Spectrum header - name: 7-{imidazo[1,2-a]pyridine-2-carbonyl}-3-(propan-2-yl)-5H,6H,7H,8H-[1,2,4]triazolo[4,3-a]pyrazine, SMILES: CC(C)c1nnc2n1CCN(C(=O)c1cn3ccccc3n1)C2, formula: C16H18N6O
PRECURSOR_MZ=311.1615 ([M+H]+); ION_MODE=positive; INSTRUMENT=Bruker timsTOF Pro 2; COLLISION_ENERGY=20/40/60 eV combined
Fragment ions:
dominant [> 30 %]: [145.0409,311.1630]
intermediate [5–30 %]: [90.0345,117.0456]
minor [≤ 5 %]: [163.0516]
